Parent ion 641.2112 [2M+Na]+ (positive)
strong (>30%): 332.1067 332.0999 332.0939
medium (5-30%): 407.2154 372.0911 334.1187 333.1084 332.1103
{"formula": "C17H15N3O3", "instrument": "Bruker timsTOF Pro 2", "collision_energy": "20/40/60 eV combined", "ccs": "261.8"}
